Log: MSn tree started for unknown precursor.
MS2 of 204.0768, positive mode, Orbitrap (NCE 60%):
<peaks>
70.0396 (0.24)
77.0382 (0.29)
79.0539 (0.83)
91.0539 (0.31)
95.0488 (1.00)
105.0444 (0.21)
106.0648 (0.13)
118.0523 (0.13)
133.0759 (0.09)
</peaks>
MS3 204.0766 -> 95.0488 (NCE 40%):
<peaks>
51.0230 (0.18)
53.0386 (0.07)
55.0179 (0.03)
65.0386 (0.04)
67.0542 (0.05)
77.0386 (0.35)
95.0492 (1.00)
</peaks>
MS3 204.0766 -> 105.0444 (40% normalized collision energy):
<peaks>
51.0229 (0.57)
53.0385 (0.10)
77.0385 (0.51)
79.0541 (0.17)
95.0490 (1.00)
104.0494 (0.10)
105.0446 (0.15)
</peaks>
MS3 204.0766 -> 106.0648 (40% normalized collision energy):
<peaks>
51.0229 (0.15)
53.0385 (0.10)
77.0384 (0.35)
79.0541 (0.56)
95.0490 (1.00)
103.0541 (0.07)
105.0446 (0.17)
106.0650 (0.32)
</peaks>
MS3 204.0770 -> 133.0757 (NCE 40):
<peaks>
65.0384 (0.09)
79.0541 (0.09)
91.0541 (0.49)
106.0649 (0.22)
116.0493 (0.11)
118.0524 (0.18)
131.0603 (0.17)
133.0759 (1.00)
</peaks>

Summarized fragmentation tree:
C10H10N3O2+ -(C4H3N3O)-> C6H7O+
- Precursor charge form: [M+H]+
- What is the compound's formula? C10H9N3O2
- Connectivity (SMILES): Cc1cc(-n2cncn2)ccc1C(=O)O
